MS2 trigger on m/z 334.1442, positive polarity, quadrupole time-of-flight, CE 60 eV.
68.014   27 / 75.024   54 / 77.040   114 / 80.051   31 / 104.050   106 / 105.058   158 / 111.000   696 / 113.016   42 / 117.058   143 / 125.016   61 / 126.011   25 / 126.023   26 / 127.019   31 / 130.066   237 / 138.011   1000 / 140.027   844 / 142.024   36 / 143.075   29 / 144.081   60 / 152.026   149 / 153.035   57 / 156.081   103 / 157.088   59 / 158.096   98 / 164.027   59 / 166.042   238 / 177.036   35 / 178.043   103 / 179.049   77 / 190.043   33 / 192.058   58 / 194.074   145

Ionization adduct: [M+H]+. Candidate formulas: C19H21F2NS (+1.9 ppm), C11H17F2N7O3 (+2.5 ppm), C16H20ClN5O (+3.9 ppm), C13H26ClF2NO2S (+8.5 ppm); 55 CHNOPSFCl formulas within 10 ppm. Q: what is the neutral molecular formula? C16H20ClN5O. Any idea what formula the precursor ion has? C16H21ClN5O+. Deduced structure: CCn1cc(C(=O)NC2CCN(c3ccc(Cl)cc3)CC2)nn1.
